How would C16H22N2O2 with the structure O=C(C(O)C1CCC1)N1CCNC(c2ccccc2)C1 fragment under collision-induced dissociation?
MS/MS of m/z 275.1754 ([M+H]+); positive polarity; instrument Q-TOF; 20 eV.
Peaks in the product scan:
120.081 4 "C8H10N+"
138.092 12 "C8H12NO+"
156.102 100 "C8H14NO2+"
163.124 11 "C10H15N2+"
173.108 3 "C11H13N2+"
189.102 2 "C11H13N2O+"
258.149 10 "C16H20NO2+"
275.176 37 "C16H23N2O2+"
CCS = 170.4
